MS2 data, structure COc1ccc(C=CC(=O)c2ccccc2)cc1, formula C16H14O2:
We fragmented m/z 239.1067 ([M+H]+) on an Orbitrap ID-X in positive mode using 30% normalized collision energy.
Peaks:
95.049 : 5
103.054 : 4
105.033 : 100
131.049 : 18
133.065 : 15
137.060 : 2
161.060 : 85
211.112 : 4
221.097 : 6
239.107 : 39
